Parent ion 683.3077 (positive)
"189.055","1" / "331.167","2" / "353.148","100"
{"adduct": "[2M+Na]+", "formula": "C18H22N2O4", "precursor_ion": "C36H44N4NaO8+", "fragments": "353.148 C18H22N2NaO4+", "smiles": "COc1ccc2oc(C)c(C(=O)N3CCCN(C(C)=O)CC3)c2c1", "instrument": "Bruker timsTOF Pro 2", "collision_energy": "20/40/60 eV combined", "ccs": "243.4"}
